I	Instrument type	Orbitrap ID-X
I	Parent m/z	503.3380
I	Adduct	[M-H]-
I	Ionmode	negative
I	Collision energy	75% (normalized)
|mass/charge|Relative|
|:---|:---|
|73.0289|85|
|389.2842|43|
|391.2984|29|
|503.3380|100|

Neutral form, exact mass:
504.3451
What's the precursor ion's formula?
C30H47O6-
Which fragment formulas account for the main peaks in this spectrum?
391.2984 C28H39O-, 389.2842 C28H37O-, 73.0289 C3H5O2-
Give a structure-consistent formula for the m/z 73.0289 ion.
C3H5O2-
The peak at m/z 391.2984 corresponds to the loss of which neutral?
C2H8O5
Identify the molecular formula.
C30H48O6
Double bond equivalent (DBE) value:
7
Class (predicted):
Prenol lipids / Triterpenoids
What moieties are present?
carboxylic acid; alcohol
In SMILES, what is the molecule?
C12(C)CC(O)C(O)C(C)(CO)C1C(O)CC1(C)C2CC=C2C3CC(C)(C)CCC3(C(=O)O)CCC21C
Identify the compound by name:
Terminolic acid
Biological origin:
Centella asiatica, Siphoneugena densiflora, Terminalia macroptera, Terminalia impediens and 2 more
